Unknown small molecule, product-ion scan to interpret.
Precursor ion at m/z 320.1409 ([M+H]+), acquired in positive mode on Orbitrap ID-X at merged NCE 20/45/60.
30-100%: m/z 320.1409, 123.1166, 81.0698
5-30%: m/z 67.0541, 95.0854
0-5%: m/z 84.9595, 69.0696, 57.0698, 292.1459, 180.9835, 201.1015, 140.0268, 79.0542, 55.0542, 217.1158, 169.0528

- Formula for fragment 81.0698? C6H9+
- Which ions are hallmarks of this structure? 57.0698 = butyl cation
- Which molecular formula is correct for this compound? C18H22ClNO2
- What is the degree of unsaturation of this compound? 8
- Propose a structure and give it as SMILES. Cc1ccc(NC(=O)C23CCC(C)(C(=O)C2)C3(C)C)cc1Cl
